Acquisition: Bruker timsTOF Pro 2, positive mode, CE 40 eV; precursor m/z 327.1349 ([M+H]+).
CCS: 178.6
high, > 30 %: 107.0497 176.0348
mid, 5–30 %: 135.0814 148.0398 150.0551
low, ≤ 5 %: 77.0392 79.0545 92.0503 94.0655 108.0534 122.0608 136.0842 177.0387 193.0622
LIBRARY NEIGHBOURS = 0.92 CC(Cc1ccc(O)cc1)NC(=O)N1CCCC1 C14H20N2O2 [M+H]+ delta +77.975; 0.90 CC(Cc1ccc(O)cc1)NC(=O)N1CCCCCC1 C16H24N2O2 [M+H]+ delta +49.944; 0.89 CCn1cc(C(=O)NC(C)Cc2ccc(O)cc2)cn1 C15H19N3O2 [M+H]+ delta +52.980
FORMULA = C18H18N2O4
FRAGMENTS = 176.0348 C9H6NO3+, 150.0551 C8H8NO2+, 148.0398 C8H6NO2+, 135.0814 C9H11O+, 107.0497 C7H7O+
GROUPS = amide; lactam; phenol; benzene ring
NAME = N-[1-(4-hydroxyphenyl)propan-2-yl]-3-oxo-3,4-dihydro-2H-1,4-benzoxazine-7-carboxamide
SMILES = C1(=O)COc2cc(C(=O)NC(C)Cc3ccc(O)cc3)ccc2N1
